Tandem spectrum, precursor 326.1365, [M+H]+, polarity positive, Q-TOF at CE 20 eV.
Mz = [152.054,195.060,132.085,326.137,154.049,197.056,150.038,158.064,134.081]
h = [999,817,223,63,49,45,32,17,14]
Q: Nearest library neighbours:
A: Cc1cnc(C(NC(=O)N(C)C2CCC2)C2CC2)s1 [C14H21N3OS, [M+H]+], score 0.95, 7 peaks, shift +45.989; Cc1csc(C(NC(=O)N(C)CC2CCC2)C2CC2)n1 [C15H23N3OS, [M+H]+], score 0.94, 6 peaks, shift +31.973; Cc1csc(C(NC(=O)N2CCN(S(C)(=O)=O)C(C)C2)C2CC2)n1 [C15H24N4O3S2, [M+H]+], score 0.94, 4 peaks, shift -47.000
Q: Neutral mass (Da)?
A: 325.1283
Q: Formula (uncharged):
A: C15H23N3OS2
Q: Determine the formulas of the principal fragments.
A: 195.060 C9H11N2OS+; 152.054 C8H10NS+; 150.038 C8H8NS+; 132.085 C6H14NS+
Q: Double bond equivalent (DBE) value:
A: 6
Q: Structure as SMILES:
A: Cc1cnc(C(NC(=O)N2CCSC(C)C2C)C2CC2)s1
